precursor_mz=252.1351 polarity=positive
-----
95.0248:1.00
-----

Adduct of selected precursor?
[M+H]+
Deduce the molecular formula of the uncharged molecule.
C12H17N3O3
Main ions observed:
95.0248 C4H3N2O+
Substructure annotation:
carboxylic acid, amide, pyrazole
SMILES:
n1ccc(C(=O)NC2CC(C(=O)O)C2)n1CCC
Instrument:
Bruker timsTOF Pro 2
Collision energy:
60 eV
